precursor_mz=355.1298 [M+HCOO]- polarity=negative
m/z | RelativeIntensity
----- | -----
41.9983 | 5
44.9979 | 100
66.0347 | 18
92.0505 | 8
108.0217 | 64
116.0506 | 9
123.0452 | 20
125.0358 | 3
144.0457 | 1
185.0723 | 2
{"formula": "C18H18N2O3", "fragments": "123.0452 C7H7O2-; 108.0217 C6H4O2-; 92.0505 C6H6N-; 66.0347 C4H4N-; 41.9983 CNO-", "diagnostic_ions": "41.9983 = cyanate", "smiles": "COc1ccccc1OCC#CCNC(=O)Nc1ccccc1", "instrument": "Orbitrap ID-X", "collision_energy": "NCE 60"}
